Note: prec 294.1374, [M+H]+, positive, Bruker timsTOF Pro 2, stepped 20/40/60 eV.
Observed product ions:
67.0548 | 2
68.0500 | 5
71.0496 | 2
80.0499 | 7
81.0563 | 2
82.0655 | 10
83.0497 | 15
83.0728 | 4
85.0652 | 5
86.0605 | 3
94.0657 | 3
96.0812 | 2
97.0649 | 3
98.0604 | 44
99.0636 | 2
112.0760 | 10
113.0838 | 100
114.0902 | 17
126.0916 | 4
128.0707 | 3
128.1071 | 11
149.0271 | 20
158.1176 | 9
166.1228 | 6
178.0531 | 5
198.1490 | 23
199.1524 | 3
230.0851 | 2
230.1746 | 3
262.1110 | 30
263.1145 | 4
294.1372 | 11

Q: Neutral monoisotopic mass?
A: 293.1297
Q: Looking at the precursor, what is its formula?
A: C12H24NO5S+
Q: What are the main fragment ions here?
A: 262.1110 C11H20NO4S+, 149.0271 C5H9O3S+, 113.0838 C6H11NO+, 98.0604 C5H8NO+, 83.0497 C5H7O+
Q: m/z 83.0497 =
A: C5H7O+
Q: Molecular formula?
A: C12H23NO5S
Q: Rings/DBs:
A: 2
Q: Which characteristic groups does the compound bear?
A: methoxy; sulfonamide; pyrrolidine
Q: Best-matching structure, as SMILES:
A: N1(S(=O)(=O)CC2CCOC2)CC(OC)CC1COC
